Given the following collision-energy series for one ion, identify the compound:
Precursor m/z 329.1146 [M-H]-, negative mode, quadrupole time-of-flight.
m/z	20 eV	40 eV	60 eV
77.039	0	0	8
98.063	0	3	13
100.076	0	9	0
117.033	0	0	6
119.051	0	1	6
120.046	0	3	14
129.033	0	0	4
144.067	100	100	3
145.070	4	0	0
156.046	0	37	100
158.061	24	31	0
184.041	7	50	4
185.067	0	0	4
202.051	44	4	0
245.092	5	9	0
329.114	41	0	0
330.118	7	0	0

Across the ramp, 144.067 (C6H10NO3-) is the base peak at the low end and 156.046 (C10H6NO-) at the high end.
Which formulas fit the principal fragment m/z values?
184.041 C11H6NO2-, 158.061 C10H8NO-, 156.046 C10H6NO-, 144.067 C6H10NO3-, 120.046 C7H6NO-, 98.063 C5H8NO-
Write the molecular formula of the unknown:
C17H18N2O5
In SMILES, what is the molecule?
O=C(O)CC1CN(C(=O)Cc2coc(-c3ccccc3)n2)CCO1
